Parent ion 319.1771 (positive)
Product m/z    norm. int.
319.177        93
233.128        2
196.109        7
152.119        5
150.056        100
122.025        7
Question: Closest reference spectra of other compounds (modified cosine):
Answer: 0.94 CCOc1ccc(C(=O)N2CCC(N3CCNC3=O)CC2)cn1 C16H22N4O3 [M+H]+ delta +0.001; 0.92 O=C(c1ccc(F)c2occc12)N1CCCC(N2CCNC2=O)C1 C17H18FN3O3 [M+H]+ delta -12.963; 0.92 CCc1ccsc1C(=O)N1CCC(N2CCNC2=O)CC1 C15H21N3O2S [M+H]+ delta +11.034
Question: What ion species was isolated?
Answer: [M+H]+
Question: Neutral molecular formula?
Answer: C16H22N4O3
Question: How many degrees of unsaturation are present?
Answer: 8
Question: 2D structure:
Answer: CCOc1ccc(C(=O)N2CCCC(N3CCNC3=O)C2)cn1
Question: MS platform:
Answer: Bruker timsTOF Pro 2
Question: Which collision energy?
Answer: 20 eV
Question: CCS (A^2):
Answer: 174.8
